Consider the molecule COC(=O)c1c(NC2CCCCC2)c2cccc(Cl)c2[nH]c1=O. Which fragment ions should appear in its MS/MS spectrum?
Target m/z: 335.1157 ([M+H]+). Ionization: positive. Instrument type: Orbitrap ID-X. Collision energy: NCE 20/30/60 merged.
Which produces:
strong (>30%): 285.0789 303.0894
medium (5-30%): 207.0320 231.0320 239.0218 257.0476 335.1156
weak (<5%): 55.0542 180.0211 195.0319 219.0321 244.0399
